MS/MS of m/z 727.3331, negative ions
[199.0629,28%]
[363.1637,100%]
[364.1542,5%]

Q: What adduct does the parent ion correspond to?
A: [2M-H]-
Q: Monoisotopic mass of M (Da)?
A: 364.1699
Q: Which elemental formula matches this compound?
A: C21H21FN4O
Q: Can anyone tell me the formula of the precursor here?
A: C42H41F2N8O2-
Q: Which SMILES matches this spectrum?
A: Cc1nc(-c2cccc(NC(=O)C3(c4cccc(F)c4)CCCC3)c2)n[nH]1
Q: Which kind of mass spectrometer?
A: Bruker timsTOF Pro 2
Q: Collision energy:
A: 20/40/60 eV combined
Q: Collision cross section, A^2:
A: 263.9
